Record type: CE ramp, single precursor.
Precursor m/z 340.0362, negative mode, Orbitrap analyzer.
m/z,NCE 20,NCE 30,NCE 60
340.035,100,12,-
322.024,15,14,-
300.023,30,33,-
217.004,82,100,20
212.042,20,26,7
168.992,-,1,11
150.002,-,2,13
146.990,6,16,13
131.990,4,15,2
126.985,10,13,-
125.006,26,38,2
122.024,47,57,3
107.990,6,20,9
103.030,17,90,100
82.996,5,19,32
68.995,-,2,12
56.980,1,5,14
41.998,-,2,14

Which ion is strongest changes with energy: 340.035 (C14H9F3N3O2S-) at the low end, 103.030 (C6H3N2-) at the high end.
{"adduct": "[M-H]-", "fragments": "322.024 C14H7F3N3OS-; 300.023 C14H7FN3O2S-; 217.004 C8H4F3N2S-; 150.002 C7H4NOS-; 125.006 C6H5OS-; 103.030 C6H3N2-; 82.996 C4H3S-; 68.995 CF3-", "formula": "C14H10F3N3O2S", "smiles": "O=C(NN=C(CC(=O)c1cccs1)C(F)(F)F)c1cccnc1"}
